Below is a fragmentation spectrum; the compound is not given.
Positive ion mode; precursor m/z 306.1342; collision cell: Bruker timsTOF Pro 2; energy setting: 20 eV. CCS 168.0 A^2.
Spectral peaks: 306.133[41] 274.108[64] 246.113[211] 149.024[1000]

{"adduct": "[M+H]+", "neutral_mass": "305.1263", "neutral_losses": "CH4O (methanol) to 274.108", "formula": "C16H19NO5", "groups": "ester, amide, methoxy, benzene ring", "smiles": "COC(=O)C1(NC(=O)c2ccc3c(c2)OCO3)CCCCC1"}
